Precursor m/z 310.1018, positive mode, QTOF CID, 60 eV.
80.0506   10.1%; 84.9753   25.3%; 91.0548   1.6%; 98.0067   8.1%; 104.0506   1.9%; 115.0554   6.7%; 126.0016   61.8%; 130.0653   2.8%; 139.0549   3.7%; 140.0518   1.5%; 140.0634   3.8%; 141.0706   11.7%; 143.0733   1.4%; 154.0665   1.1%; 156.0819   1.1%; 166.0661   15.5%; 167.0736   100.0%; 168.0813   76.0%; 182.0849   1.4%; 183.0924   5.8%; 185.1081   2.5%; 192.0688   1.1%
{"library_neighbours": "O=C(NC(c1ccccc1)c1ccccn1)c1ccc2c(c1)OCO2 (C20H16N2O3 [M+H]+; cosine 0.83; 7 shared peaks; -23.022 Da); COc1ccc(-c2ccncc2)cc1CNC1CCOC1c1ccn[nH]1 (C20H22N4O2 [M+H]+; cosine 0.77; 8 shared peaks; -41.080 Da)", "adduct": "[M+H]+", "neutral_mass": "309.0936", "candidate_formulas": "C22H12FN (-2.8 ppm), C17H15N3OS (+3.0 ppm), C7H19ClF2N5O2P (+4.0 ppm); 46 CHNOPSFCl formulas within 10 ppm", "formula": "C17H15N3OS", "smiles": "Cc1nscc1C(=O)NC(c1ccccc1)c1cccnc1"}
